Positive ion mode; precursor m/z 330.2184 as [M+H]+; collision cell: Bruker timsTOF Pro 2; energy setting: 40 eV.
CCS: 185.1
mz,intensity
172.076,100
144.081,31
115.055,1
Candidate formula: C19H27N3O2. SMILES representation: C(c1cc2ccccc2n(C)c1=O)N(C)C(C)C(=O)NC(C)(C)C. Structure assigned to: N-tert-butyl-2-{methyl[(1-methyl-2-oxo-1,2-dihydroquinolin-3-yl)methyl]amino}propanamide.
